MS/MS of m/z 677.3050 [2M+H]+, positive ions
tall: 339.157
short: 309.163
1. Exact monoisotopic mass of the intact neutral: 338.1491
2. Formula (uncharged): C17H18N6O2
3. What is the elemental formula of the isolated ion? C34H37N12O4+
4. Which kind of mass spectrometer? Bruker timsTOF Pro 2
5. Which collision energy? 20 eV
6. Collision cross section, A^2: 243.8
